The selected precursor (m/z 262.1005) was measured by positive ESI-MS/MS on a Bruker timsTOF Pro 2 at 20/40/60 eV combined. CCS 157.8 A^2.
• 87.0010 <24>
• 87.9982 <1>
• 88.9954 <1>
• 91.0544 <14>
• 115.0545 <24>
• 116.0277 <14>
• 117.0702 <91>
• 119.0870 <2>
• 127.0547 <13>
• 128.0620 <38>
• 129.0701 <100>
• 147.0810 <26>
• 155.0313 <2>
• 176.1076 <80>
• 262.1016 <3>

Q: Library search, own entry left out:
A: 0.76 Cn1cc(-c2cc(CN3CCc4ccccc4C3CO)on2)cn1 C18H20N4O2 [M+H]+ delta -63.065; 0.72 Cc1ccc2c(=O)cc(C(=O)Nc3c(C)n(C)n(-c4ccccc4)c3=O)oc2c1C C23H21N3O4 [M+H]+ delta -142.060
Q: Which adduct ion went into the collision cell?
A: [M+H]+
Q: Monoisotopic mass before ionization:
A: 261.0936
Q: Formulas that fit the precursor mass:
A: C12H17ClFNO2 (+0.1 ppm), C13H15N3OS (-1.4 ppm), C8H18F2NO4P (-3.6 ppm), C11H20NO2PS (-7.7 ppm); 21 CHNOPSFCl formulas within 10 ppm
Q: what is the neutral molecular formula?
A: C13H15N3OS
Q: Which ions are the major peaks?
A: 176.1076 C11H14NO+; 129.0701 C10H9+; 117.0702 C9H9+
Q: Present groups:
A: alcohol, secondary amine, benzene ring
Q: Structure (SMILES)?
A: OCC1(NCc2nncs2)Cc2ccccc2C1
